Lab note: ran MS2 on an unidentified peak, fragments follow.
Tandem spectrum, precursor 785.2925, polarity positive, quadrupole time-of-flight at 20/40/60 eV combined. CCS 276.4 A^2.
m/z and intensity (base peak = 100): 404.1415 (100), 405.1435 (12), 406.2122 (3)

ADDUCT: [2M+Na]+
FORMULA: C21H23N3O2S
SMILES: CCn1cc(C(=O)N2CCC(NC(=O)c3ccsc3)CC2)c2ccccc21
NAME: N-[1-(1-ethyl-1H-indole-3-carbonyl)piperidin-4-yl]thiophene-3-carboxamide
